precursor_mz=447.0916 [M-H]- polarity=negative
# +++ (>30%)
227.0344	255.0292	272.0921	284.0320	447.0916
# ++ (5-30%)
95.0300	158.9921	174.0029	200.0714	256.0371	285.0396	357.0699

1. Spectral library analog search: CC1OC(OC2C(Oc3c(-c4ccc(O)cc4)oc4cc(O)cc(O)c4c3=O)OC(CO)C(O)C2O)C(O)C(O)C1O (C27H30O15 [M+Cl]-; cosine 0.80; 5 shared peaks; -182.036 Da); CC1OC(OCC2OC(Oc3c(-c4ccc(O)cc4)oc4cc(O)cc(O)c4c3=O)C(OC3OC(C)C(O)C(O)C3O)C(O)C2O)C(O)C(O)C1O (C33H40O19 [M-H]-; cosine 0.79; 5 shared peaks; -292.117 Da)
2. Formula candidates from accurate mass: C13H23F2N4O7PS (-1.0 ppm), C21H19F3N4S2 (-3.2 ppm), C21H20O11 (-3.8 ppm), C23H23ClFO4P (-4.0 ppm); 176 CHNOPSFCl formulas within 5 ppm
3. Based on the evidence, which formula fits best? C21H20O11
4. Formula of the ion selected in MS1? C21H19O11-
5. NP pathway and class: Shikimates and Phenylpropanoids / Flavonoids
6. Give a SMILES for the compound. O=c1c(OC2OC(CO)C(O)C(O)C2O)c(-c2ccc(O)cc2)oc2cc(O)cc(O)c12
7. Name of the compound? Astragalin
8. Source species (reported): Camellia sinensis, Phaseolus vulgaris, among others
9. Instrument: Orbitrap ID-X
10. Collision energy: NCE 20/30/45/60 merged
